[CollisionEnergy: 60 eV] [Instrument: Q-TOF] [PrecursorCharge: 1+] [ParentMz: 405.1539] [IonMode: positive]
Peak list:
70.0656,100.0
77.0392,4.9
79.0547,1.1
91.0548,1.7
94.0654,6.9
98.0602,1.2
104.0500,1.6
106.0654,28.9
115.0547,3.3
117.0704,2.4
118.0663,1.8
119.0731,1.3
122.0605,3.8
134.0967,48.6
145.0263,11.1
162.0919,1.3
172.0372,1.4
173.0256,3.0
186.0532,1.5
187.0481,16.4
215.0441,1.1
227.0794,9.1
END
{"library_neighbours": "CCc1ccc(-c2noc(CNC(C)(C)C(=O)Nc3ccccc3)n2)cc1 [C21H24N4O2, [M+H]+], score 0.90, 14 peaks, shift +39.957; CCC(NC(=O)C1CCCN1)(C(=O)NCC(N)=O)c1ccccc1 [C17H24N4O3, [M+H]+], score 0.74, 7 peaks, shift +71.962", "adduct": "[M+H]+", "neutral_mass": "404.1460", "candidate_formulas": "C16H25ClN4O6 (+0.9 ppm), C20H19F3N4O2 (+1.5 ppm), C15H22F2N6O3S (+6.0 ppm); 151 CHNOPSFCl formulas within 10 ppm", "formula": "C20H19F3N4O2", "groups": "amide, secondary amine, benzene ring, trifluoromethyl", "smiles": "CC(C)(NCc1nc(-c2cccc(C(F)(F)F)c2)no1)C(=O)Nc1ccccc1"}
